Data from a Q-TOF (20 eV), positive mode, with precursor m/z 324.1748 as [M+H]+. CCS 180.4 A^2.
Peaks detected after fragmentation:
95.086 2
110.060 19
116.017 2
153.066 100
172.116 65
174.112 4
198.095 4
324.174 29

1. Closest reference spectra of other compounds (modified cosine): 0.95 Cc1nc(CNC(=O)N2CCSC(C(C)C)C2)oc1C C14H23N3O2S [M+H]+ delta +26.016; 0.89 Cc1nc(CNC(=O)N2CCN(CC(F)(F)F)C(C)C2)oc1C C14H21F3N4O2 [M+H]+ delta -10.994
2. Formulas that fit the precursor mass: C9H25N9S2 (+0.3 ppm), C16H22F5N (+0.9 ppm), C16H25N3O2S (+2.4 ppm), C14H30NO3PS (-2.7 ppm), C12H25N3O7 (-5.3 ppm); 28 CHNOPSFCl formulas within 10 ppm
3. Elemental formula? C16H25N3O2S
4. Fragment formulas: 198.095 C10H16NOS+; 172.116 C9H18NS+; 153.066 C7H9N2O2+; 110.060 C6H8NO+
5. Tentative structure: Cc1nc(CNC(=O)N2CCSC3(CCCCC3)C2)oc1C
